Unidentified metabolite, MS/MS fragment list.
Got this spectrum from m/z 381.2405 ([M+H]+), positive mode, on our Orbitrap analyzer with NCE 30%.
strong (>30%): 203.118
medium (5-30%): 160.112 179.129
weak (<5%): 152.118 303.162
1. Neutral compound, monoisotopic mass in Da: 380.2325
2. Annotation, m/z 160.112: C11H14N+
3. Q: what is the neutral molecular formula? C21H28N6O
4. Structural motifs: aniline nitrogen, urea, benzene ring, piperidine, piperazine, pyrimidine
5. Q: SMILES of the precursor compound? Cc1nccc(N2CCN(C(=O)NC3CCCN(c4ccccc4)C3)CC2)n1
